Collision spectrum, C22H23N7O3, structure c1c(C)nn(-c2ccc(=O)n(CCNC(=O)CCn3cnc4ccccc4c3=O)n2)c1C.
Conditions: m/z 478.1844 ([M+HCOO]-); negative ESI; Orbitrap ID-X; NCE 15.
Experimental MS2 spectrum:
less abundant (5-30%): 145.0398 | abundant (30-100%): 44.9976 432.1784 [C22H22N7O3-] 189.0774
